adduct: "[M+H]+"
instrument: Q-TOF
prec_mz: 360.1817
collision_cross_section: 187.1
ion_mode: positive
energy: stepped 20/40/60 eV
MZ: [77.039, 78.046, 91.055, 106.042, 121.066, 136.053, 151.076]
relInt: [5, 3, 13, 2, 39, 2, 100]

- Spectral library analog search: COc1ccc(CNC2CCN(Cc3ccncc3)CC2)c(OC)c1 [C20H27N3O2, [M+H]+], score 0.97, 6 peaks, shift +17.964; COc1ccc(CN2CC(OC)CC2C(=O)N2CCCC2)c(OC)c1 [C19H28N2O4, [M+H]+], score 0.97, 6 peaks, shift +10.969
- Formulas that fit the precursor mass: C15H26ClF4N3 (-2.0 ppm), C12H27ClFN5O4 (+2.4 ppm), C20H25NO5 (+3.2 ppm), C13H25F4N5S (-6.3 ppm), C13H30FN3O3S2 (+8.8 ppm); 50 CHNOPSFCl formulas within 10 ppm
- Determine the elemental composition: C20H25NO5
- Diagnostic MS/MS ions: 121.066 = methoxybenzyl, 91.055 = benzyl/tropylium, 77.039 = phenyl
- Structure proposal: COc1ccc(CN(C)C(=O)COc2ccc(C)cc2OC)c(OC)c1
